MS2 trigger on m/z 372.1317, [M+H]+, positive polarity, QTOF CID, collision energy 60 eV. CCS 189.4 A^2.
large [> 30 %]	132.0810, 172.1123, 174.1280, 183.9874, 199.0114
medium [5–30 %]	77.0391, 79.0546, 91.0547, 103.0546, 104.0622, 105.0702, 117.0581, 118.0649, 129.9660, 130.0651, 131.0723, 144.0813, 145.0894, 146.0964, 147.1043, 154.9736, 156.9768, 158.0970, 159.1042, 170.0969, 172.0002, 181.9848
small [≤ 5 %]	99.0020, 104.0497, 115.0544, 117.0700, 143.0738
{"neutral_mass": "371.1238", "candidate_formulas": "C18H21N5S2 (+1.6 ppm), C11H19F2N5O7 (-2.2 ppm), C13H13F4N9 (+3.8 ppm), C22H17N3O3 (-6.9 ppm); 95 CHNOPSFCl formulas within 10 ppm", "formula": "C18H21N5S2", "fragments": "199.0114 C6H7N4S2+, 183.9874 C5H4N4S2+, 181.9848 C6H4N3S2+, 174.1280 C12H16N+, 172.1123 C12H14N+, 132.0810 C9H10N+, 130.0651 C9H8N+, 105.0702 C8H9+", "smiles": "s1c(SC)nc2ncnc(NC(C)c3cccc(N4CCCC4)c3)c12"}
